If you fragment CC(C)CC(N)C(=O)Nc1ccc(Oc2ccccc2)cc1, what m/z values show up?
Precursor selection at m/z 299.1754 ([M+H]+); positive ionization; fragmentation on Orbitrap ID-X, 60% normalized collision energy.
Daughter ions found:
# high
44.0493 [C2H6N+], 86.0959 [C5H12N+]
# mid
41.0384 [C3H5+], 43.0540 [C3H7+]
# low
69.0694 [C5H9+], 93.0568 [C6H7N+]
